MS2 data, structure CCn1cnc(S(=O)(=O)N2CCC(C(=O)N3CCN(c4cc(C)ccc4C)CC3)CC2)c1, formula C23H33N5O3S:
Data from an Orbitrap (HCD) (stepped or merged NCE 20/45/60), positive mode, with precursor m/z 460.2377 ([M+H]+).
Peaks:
MZ | I
460.237 | 100
177.033 | 58
242.096 | 48
188.049 | 45
191.154 | 27
270.091 | 25
82.065 | 14
145.043 | 12
127.032 | 12
148.112 | 9
143.027 | 8
176.049 | 7
110.060 | 6
67.054 | 5
83.073 | 4
56.049 | 4
189.139 | 4
364.168 | 4
159.022 | 3
133.089 | 2
